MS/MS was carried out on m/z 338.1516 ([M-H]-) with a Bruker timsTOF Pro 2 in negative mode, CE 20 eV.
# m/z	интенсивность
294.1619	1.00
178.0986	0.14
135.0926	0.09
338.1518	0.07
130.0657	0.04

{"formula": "C19H21N3O3", "smiles": "C(=O)(NC1CC(C(=O)O)c2ccccc21)c1cnc(C(C)C)nc1C"}
